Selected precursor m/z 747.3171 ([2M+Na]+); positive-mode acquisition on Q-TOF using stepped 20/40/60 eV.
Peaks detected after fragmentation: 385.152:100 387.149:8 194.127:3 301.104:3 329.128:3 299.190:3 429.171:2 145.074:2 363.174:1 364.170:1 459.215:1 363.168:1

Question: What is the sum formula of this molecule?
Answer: C17H23ClN6O
Question: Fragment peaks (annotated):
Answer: 385.152 C17H23ClN6NaO+
Question: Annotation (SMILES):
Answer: CN(C(=O)c1ccc(NCc2nnnn2C)cc1Cl)C1CCCCC1
Question: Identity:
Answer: 2-chloro-N-cyclohexyl-N-methyl-4-{[(1-methyl-1H-1,2,3,4-tetrazol-5-yl)methyl]amino}benzamide
